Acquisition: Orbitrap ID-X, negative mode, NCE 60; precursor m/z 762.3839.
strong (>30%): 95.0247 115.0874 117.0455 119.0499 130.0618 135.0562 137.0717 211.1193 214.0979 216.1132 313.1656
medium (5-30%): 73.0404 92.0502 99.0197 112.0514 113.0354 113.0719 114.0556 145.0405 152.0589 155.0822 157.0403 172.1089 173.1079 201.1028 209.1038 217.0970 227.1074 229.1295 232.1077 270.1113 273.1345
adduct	[M-H]-
formula	C39H53N7O9
class	Carboxylic acids and derivatives / Amino acids, peptides, and analogues
smiles	CCC(C)C1NC(=O)C2CCCN2C(=O)C(C(C)C)NC(=O)c2ccccc2NC(=O)C(Cc2ccc(O)cc2)NC(=O)C(C)NC(=O)C(C(C)O)NC1=O
